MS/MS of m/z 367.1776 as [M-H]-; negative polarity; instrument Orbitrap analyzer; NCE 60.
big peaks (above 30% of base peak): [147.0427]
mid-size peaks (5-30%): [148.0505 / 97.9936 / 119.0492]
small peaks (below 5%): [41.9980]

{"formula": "C20H24N4O3", "smiles": "CC(C)(C)NC(=O)COc1ccc(CNc2ccc3[nH]c(=O)[nH]c3c2)cc1"}
